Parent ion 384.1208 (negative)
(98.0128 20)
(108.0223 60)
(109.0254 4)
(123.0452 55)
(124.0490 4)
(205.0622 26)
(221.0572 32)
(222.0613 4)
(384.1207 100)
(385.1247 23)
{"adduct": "[M-H]-", "candidate_formulas": "C25H17F2NO (+0.7 ppm), C19H19N3O6 (+1.8 ppm), C10H21F5N5O3P (-5.6 ppm); 119 CHNOPSFCl formulas within 10 ppm", "formula": "C19H19N3O6", "fragments": "205.0622 C10H9N2O3-; 123.0452 C7H7O2-; 108.0223 C4H2N3O-", "groups": "amide; methoxy; benzene ring", "smiles": "O(C)c1ccc(-c2nonc2NC(=O)COc2ccc(OC)cc2)cc1OC", "instrument": "Bruker timsTOF Pro 2", "collision_energy": "20 eV", "ccs": "185.9"}
